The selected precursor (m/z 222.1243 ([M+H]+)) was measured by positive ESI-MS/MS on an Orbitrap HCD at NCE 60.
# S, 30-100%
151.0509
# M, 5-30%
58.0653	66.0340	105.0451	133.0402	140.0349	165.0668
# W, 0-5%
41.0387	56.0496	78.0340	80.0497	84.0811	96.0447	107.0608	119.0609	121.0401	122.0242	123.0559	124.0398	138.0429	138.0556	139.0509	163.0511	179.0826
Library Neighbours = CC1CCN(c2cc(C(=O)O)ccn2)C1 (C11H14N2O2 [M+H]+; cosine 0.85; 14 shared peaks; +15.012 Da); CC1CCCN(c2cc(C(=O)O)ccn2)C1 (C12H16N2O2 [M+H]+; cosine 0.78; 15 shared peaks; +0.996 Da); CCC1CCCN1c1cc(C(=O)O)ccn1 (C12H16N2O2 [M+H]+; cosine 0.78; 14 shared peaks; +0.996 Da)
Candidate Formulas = C8H16FN3O3 (-2.5 ppm), C11H15N3O2 (+2.7 ppm), C9H20NO3P (-4.8 ppm)
Formula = C11H15N3O2
Fragments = 179.0826 C9H11N2O2+, 165.0668 C8H9N2O2+, 151.0509 C7H7N2O2+, 133.0402 C7H5N2O+, 105.0451 C6H5N2+, 66.0340 C4H4N+, 58.0653 C3H8N+, 56.0496 C3H6N+
Smiles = O=C(O)c1ccnc(N2CCCNCC2)c1
